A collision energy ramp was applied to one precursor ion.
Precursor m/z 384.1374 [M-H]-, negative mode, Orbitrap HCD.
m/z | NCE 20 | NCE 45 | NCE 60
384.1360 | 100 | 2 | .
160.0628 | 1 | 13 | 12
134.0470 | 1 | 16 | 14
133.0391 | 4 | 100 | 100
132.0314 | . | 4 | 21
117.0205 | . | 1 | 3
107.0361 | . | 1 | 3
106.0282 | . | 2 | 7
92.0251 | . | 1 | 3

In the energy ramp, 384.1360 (C21H15FN7-) starts as the base peak and 133.0391 (C5H3N5-) ends as it.
FORMULA	C21H16FN7
SMILES	CC(Nc1ncnc2nc[nH]c12)c1cc2ccc(F)cc2nc1-c1ccccn1
